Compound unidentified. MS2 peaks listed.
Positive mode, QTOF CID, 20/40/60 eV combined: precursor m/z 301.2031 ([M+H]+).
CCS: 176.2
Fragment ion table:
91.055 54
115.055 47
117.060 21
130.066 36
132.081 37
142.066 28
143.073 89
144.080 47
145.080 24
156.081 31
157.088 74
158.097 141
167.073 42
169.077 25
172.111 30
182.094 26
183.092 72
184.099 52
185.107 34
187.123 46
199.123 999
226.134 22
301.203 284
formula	C17H24N4O
smiles	CN(C)CC(=O)NCc1c(C)nn(-c2ccccc2C)c1C
